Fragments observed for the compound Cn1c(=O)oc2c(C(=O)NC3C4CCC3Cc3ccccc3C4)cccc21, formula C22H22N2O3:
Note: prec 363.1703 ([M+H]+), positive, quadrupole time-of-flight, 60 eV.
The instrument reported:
**strong (> 30 %)** 120.045 [C7H6NO+], 128.062 [C10H8+], 129.070 [C10H9+], 176.035 [C9H6NO3+]
**medium (5–30 %)** 91.054 [C7H7+], 92.052 [C6H6N+], 105.070 [C8H9+], 115.054 [C9H7+], 117.070 [C9H9+], 127.054 [C10H7+], 141.070 [C11H9+], 143.086 [C11H11+], 148.040 [C8H6NO2+], 193.061 [C9H9N2O3+]
**weak (≤ 5 %)** 65.038 [C5H5+], 77.038 [C6H5+], 93.034 [C6H5O+], 142.077 [C11H10+], 156.094 [C12H12+]
CCS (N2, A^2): 186.6
